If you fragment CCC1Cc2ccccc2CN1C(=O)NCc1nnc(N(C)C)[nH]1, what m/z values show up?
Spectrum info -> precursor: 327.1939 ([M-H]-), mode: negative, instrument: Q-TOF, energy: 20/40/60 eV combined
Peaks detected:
mz,intensity,formula
166.073,100,C6H8N5O-
327.195,84,C17H23N6O-
140.094,21,C5H10N5-
125.070,15,C6H9N2O-
203.121,7,
124.063,2,C4H6N5-
CCS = 191.1
